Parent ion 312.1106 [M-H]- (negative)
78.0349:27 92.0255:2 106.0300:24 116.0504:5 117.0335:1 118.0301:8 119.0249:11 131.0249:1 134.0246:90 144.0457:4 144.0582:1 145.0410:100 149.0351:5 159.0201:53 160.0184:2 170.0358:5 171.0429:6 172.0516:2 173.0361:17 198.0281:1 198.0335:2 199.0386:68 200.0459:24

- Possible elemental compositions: C15H15N5O3 (+1.2 ppm), C15H23NO2S2 (+2.7 ppm), C13H20N3O4P (-4.0 ppm), C11H23NO7S (-5.3 ppm), C13H12FN9 (-6.7 ppm); 36 CHNOPSFCl formulas within 10 ppm
- Elemental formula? C15H15N5O3
- Molecular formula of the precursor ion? C15H14N5O3-
- RDB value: 11
- Inferred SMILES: CNC(=O)COc1ccc(NC(=O)c2ccn(CC#N)n2)cc1
- MS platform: Bruker timsTOF Pro 2
- Energy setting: 60 eV
- CCS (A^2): 186.5
